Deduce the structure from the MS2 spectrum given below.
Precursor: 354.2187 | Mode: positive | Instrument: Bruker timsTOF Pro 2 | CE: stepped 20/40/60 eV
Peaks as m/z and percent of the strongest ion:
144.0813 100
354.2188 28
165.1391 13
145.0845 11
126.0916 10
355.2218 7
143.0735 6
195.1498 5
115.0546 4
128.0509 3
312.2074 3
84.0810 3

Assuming [M+H]+, what neutral mass results? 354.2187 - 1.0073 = 353.2114 Da.
30 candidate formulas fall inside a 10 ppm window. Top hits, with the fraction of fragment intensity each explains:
C18H28FN3O3 -0.1 ppm, 87%
C21H27N3O2 +3.1 ppm, 87%
C18H31N3O2S -6.4 ppm, 85%
C14H24FN9O +7.5 ppm, 89%
Rather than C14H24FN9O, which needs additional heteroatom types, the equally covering C21H27N3O2 is selected (+3.1 ppm, RDBE 10).
Reading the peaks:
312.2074 C19H26N3O+, loss of ketene (C2H2O)
195.1498 C11H19N2O+, loss of C10H9NO
165.1391 C10H17N2+, loss of C11H11NO2
144.0813 C10H10N+, loss of C11H18N2O2
143.0735 C10H9N+, loss of C11H19N2O2
128.0509 C9H6N+, loss of C12H22N2O2
126.0916 C7H12NO+, loss of C14H16N2O
115.0546 C9H7+, loss of C12H21N3O2
Final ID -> C1(N(CC2CCCN2C(=O)Cn2c(C)cc3ccccc32)C(C)=O)CC1 | C21H27N3O2
